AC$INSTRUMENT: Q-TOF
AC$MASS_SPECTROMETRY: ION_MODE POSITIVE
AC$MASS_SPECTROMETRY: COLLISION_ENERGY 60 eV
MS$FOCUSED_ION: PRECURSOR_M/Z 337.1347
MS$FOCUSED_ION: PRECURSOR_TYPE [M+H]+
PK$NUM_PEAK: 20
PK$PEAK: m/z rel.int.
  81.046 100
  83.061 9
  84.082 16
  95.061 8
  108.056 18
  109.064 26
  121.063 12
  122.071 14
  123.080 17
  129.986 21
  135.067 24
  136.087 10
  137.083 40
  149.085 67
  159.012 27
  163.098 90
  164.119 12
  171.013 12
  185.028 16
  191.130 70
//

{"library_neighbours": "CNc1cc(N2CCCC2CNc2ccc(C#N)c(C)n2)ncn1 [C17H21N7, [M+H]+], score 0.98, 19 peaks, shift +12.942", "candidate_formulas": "C14H22ClF5O (-1.5 ppm), C15H18ClFN6 (+2.6 ppm), C8H20F3N6O3P (-3.7 ppm); 62 CHNOPSFCl formulas within 10 ppm", "formula": "C15H18ClFN6", "precursor_ion": "C15H19ClFN6+", "smiles": "CNc1cc(N2CCCC2CNc2ncc(Cl)cc2F)ncn1"}
